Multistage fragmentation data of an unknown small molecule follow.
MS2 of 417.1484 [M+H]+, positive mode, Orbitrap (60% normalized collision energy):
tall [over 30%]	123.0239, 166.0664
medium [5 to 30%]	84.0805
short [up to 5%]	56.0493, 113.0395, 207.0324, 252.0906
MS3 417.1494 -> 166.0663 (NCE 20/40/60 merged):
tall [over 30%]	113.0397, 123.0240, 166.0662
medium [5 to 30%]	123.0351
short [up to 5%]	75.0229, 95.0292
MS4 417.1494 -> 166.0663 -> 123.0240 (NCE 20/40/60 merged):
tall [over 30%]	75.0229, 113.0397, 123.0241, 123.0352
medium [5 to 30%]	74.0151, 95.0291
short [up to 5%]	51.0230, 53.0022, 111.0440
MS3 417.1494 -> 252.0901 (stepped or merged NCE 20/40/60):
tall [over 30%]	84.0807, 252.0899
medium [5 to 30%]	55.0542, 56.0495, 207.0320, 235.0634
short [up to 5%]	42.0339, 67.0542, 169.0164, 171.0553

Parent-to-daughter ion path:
C21H23ClFN4O2+ -(C12H14ClN3O)-> C9H9FNO+ -(C2H5N)-> C7H4FO+
C21H23ClFN4O2+ -(C9H8FNO)-> C12H15ClN3O+
1. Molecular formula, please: C21H22ClFN4O2
2. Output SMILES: O=C(NCCN1CCC(n2c(=O)[nH]c3cc(Cl)ccc32)CC1)c1ccc(F)cc1
3. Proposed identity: Halopemide
